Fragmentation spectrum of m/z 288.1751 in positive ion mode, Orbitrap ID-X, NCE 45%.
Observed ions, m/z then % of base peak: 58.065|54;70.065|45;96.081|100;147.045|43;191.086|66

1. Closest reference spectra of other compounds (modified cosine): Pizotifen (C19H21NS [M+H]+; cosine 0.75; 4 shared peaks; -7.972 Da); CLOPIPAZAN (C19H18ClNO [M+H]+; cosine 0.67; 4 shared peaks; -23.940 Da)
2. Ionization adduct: [M+H]+
3. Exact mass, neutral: 287.1674
4. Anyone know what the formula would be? C21H21N
5. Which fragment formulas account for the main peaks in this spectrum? 191.086 C15H11+; 96.081 C6H10N+; 58.065 C3H8N+
6. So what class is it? Dibenzocycloheptenes
7. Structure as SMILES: c1cccc2c1C=Cc1ccccc1C2=C1CCN(C)CC1
8. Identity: Cyproheptadine
